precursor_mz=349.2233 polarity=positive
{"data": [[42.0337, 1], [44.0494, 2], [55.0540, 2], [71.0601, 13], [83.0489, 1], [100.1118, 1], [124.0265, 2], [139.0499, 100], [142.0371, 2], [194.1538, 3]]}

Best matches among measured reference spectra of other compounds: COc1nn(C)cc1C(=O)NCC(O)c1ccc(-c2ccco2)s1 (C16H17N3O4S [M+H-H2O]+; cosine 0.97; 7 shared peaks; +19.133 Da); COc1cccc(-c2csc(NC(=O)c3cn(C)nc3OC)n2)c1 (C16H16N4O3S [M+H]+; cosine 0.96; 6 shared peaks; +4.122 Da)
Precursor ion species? [M+H]+
Mass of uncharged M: 348.2161
Neutral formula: C18H28N4O3
Annotate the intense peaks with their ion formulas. 139.0499 C6H7N2O2+; 71.0601 C3H7N2+
Functional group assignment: amide, methoxy, piperidine, pyrazole
Annotated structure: C(=O)(C1CCN(C(=O)c2cn(C)nc2OC)CC1)N1CCCC(C)C1
MS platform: Orbitrap ID-X
Which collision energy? 60% (normalized)
